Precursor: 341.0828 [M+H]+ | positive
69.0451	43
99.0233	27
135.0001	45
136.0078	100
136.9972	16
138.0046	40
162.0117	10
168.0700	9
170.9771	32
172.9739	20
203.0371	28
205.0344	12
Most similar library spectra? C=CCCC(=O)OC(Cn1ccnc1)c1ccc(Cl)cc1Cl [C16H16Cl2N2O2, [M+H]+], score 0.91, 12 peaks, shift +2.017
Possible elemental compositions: C12H19ClFN2O4P (+0.1 ppm), C16H18Cl2N2O2 (+2.9 ppm), C12H22ClN2O3PS (-6.5 ppm), C13H18ClFO7 (+8.9 ppm); 110 CHNOPSFCl formulas within 10 ppm
What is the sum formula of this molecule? C16H18Cl2N2O2
Determine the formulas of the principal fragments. 136.0078 C8H5Cl+; 135.0001 C8H4Cl+; 69.0451 C3H5N2+
Contained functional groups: ester, benzene ring, imidazole, aryl chloride
Annotated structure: c1cc(Cl)cc(Cl)c1C(Cn1ccnc1)OC(=O)CC(C)C
Instrument: Bruker timsTOF Pro 2
CE: 60 eV
CCS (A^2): 182.0
